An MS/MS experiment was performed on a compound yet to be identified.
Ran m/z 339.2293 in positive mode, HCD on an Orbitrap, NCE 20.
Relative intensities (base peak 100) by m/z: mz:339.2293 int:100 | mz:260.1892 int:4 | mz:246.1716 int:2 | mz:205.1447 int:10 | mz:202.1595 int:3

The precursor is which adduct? [M+H]+. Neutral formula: C19H26N6. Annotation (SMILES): Cc1cc(N2CCCC2)nc(N2CCN(Cc3cccnc3)CC2)n1.
